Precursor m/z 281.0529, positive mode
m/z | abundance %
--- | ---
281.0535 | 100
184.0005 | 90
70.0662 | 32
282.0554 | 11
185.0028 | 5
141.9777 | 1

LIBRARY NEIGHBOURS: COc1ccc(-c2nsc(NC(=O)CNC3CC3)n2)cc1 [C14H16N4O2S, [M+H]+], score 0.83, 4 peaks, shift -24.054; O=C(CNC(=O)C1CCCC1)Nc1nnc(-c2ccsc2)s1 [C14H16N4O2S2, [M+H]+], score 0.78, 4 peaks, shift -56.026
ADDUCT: [M+H]+
CANDIDATE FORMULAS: C11H12N4OS2 (+1.3 ppm), C9H16Cl2F2O3 (+4.2 ppm), C8H16ClF2O4P (+4.8 ppm), C19H5FN2 (+7.0 ppm), C6H12F3N2O5P (+7.3 ppm); 53 CHNOPSFCl formulas within 10 ppm
FORMULA: C11H12N4OS2
DIAGNOSTIC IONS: 70.0662 = pyrrolinium (proline/pyrrolidine immonium)
SMILES: O=C(Nc1nc(-c2cccs2)ns1)C1CCCN1
INSTRUMENT: Bruker timsTOF Pro 2
COLLISION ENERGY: 20 eV
CCS: 165.9
